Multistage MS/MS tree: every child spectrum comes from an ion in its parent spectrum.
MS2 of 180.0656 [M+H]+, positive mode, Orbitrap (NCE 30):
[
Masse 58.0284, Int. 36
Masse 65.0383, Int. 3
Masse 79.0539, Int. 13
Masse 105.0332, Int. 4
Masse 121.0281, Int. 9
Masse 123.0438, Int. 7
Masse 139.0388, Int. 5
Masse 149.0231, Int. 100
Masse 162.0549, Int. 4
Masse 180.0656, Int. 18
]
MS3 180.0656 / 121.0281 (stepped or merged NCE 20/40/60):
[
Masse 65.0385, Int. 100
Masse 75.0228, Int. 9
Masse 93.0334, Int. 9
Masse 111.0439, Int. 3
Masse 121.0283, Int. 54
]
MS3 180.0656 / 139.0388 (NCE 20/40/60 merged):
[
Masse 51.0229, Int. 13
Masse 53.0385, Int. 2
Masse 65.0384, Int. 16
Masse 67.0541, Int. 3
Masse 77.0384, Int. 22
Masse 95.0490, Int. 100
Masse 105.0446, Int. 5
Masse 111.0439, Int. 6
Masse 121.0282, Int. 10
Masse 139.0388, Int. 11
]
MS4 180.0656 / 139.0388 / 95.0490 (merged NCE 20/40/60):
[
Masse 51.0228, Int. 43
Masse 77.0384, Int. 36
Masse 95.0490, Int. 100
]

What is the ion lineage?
C9H10NO3+, minus C2H5NO gives C7H5O2+
C9H10NO3+, minus C2H3N gives C7H7O3+, minus CO2 gives C6H7O+
Formula: C9H9NO3
In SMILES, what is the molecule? CNC(=O)c1cccc(C(=O)O)c1
What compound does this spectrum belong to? 3-(methylcarbamoyl)benzoic Acid
